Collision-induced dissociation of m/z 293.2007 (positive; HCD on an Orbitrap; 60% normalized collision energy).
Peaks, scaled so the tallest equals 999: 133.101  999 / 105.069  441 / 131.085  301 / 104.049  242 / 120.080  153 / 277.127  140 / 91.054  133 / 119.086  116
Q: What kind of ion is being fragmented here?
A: [M+H-H2O]+
Q: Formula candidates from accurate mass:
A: C10H24F2N8O (-0.4 ppm), C20H26N2O (-1.7 ppm), C12H28ClFN6 (-2.6 ppm); 6 CHNOPSFCl formulas within 5 ppm
Q: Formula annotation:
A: C20H26N2O
Q: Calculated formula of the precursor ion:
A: C20H25N2+
Q: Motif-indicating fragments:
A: 91.054 = benzyl/tropylium
Q: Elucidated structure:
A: Cc1ccc(C(O)CN2CCN(c3ccccc3)CC2)c(C)c1
Q: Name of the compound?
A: 1-(2,4-DIMETHYLPHENYL)-2-(4-PHENYLPIPERAZIN-1-YL)ETHAN-1-OL
